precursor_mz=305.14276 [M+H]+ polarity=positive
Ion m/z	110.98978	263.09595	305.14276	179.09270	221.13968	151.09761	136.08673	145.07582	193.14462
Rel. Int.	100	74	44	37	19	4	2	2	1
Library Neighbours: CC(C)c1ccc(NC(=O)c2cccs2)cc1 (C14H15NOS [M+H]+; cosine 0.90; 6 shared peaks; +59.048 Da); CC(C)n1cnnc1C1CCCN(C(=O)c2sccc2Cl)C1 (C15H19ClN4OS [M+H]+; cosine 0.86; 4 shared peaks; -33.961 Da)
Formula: C15H20N4OS
Neutral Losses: C3H6 (propene) to 263.09595
Groups: amide, piperidine, thiophene
Name: 4-[4-(PROPAN-2-YL)-4H-1,2,4-TRIAZOL-3-YL]-1-(THIOPHENE-2-CARBONYL)PIPERIDINE
Smiles: CC(C)n1cnnc1C1CCN(C(=O)c2cccs2)CC1
Instrument: Orbitrap ID-X
Collision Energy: NCE 30
